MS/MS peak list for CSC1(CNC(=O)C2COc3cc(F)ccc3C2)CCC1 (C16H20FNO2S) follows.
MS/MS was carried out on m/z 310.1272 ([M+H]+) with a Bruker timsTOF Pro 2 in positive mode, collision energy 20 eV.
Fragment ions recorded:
67.055	2	C5H7+
84.081	24	C5H10N+
115.058	29	C6H11S+
151.056	13	C9H8FO+
179.051	6	C10H8FO2+
196.078	3	C10H11FNO2+
262.124	100	C15H17FNO2+
310.129	12	C16H21FNO2S+
CCS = 168.9
